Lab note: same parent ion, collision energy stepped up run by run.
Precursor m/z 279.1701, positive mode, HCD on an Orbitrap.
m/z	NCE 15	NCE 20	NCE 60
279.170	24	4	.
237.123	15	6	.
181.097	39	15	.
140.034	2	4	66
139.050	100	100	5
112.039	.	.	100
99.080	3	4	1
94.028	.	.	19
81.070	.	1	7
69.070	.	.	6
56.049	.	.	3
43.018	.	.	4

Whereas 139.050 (C6H7N2O2+) is the most intense fragment under gentle conditions, 112.039 (C5H6NO2+) prevails under harsh ones.
Identify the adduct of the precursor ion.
[M+H]+
Peak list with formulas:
237.123 C12H17N2O3+, 181.097 C9H13N2O2+, 139.050 C6H7N2O2+, 112.039 C5H6NO2+, 94.028 C5H4NO+
Top-ranked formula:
C15H22N2O3
Annotated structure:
CC(C)Oc1cccc(C(=O)NC2(C)CCOCC2)n1
